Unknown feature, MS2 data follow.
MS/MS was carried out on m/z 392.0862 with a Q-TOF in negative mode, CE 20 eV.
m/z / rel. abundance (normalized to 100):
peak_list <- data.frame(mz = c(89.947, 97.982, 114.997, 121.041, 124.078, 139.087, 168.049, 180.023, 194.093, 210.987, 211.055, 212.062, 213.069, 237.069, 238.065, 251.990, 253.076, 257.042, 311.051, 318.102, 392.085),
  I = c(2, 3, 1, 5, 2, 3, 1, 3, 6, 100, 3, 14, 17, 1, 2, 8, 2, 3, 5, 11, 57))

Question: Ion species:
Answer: [M-H]-
Question: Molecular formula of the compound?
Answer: C16H19N5O3S2
Question: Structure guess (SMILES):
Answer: CC(C)(C)c1cc(NC(=O)CSc2nnc(NCc3ccco3)s2)on1
